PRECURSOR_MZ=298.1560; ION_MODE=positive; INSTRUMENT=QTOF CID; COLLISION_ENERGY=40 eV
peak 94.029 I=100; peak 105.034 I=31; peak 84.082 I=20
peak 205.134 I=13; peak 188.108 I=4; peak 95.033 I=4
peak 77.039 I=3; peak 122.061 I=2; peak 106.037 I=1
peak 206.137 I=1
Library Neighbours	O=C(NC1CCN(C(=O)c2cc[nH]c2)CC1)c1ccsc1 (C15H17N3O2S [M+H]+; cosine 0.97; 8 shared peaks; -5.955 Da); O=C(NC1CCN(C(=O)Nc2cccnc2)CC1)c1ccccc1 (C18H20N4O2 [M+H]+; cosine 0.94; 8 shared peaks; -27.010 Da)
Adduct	[M+H]+
Candidate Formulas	C11H25Cl2N5 (+0.1 ppm), C17H19N3O2 (+3.4 ppm), C11H21F2N3O4 (-4.3 ppm), C14H23ClF3N (+5.4 ppm), C12H19F4N3O (+7.7 ppm); 21 CHNOPSFCl formulas within 10 ppm
Formula	C17H19N3O2
Smiles	O=C(NC1CCN(C(=O)c2cc[nH]c2)CC1)c1ccccc1
Name	N-[1-(1H-pyrrole-3-carbonyl)piperidin-4-yl]benzamide
